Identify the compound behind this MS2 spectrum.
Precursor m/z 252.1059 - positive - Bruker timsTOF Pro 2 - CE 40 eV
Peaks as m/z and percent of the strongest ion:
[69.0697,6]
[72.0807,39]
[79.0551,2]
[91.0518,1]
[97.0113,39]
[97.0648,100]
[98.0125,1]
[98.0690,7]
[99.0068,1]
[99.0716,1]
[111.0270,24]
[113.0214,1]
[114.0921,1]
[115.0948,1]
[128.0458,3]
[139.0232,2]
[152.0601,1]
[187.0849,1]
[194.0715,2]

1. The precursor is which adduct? [M+H-H2O]+
2. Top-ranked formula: C13H19NO3S
3. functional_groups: carboxylic acid, amide, thiophene
4. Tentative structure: O=C(O)CC(C)(CC)NC(=O)CCc1ccsc1
5. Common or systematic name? 3-methyl-3-[3-(thiophen-3-yl)propanamido]pentanoic acid
